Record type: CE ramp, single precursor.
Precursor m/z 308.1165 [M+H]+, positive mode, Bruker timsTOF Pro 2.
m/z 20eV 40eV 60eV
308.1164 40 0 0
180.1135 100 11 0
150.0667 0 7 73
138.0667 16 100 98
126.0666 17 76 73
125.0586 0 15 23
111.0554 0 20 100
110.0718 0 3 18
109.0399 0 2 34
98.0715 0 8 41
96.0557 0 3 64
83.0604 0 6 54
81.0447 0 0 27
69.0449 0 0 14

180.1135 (C9H14N3O+) dominates at low energy and 111.0554 (C5H7N2O+) at high energy.
1. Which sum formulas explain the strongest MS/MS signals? 180.1135 C9H14N3O+, 150.0667 C7H8N3O+, 138.0667 C6H8N3O+, 126.0666 C5H8N3O+, 111.0554 C5H7N2O+, 110.0718 C5H8N3+, 109.0399 C5H5N2O+, 98.0715 C4H8N3+
2. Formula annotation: C15H18ClN3O2
3. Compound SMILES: CCC(CNc1nccn(C)c1=O)Oc1ccccc1Cl
